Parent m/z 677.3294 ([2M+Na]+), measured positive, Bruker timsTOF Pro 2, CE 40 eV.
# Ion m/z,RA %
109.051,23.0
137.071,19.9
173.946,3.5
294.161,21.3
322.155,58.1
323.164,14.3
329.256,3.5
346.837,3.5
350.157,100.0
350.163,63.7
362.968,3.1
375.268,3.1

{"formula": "C17H21N5O2", "name": "1-[(dimethylcarbamoyl)methyl]-N-[(1-phenylcyclopropyl)methyl]-1H-1,2,3-triazole-4-carboxamide", "smiles": "CN(C)C(=O)Cn1cc(C(=O)NCC2(c3ccccc3)CC2)nn1"}
